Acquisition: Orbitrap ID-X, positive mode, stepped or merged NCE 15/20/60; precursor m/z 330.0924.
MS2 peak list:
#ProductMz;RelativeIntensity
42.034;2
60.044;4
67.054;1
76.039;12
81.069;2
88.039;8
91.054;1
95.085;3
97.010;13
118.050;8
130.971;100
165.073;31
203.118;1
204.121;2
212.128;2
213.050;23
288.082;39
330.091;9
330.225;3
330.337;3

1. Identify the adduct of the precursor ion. [M+H]+
2. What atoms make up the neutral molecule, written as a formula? C15H20ClNO3S
3. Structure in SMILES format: CC(=O)N(CC(=O)O)CC1(c2ccc(Cl)s2)CCCCC1
